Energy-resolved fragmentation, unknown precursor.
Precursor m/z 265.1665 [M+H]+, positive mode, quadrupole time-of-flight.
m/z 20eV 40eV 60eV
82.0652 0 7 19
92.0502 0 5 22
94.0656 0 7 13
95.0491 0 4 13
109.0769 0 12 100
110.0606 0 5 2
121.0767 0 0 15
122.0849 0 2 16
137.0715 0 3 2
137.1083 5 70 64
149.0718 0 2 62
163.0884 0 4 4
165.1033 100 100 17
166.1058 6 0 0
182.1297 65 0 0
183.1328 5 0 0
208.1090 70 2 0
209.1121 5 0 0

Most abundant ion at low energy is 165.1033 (C9H13N2O+); at high energy it is 109.0769 (C6H9N2+).
FRAGMENTS	208.1090 C10H14N3O2+; 182.1297 C9H16N3O+; 165.1033 C9H13N2O+; 149.0718 C8H9N2O+; 137.1083 C8H13N2+; 122.0849 C7H10N2+; 121.0767 C7H9N2+; 109.0769 C6H9N2+
FORMULA	C13H20N4O2
SMILES	CCc1n[nH]c(=O)c(CNC(=O)NC2CC2)c1CC
